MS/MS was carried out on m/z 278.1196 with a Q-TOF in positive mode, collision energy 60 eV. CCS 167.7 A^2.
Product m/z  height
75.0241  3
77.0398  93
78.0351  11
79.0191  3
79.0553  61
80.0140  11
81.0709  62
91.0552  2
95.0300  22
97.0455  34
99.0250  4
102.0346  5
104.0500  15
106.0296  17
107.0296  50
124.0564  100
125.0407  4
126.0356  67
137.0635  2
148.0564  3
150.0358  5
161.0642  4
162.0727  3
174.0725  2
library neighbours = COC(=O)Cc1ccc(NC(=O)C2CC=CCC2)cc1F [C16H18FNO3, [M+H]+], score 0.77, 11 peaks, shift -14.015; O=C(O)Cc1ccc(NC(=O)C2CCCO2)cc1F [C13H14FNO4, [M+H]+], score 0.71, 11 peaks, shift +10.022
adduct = [M+H]+
formula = C15H16FNO3
fragments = 124.0564 C7H7FN+, 107.0296 C7H4F+, 97.0455 C6H6F+, 95.0300 C6H4F+, 81.0709 C6H9+
name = 2-[4-(cyclohex-3-ene-1-amido)-2-fluorophenyl]acetic acid
smiles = O=C(O)Cc1ccc(NC(=O)C2CC=CCC2)cc1F
